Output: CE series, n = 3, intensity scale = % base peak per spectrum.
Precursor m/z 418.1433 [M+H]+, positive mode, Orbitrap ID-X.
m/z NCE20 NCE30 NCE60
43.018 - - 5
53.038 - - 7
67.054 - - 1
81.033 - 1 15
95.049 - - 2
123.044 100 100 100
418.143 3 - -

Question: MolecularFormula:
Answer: C20H23N3O5S
Question: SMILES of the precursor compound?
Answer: Cc1cc(C(=O)N2CCN(S(=O)(=O)c3ccc4c(c3)C(=O)NCC4)CC2)c(C)o1
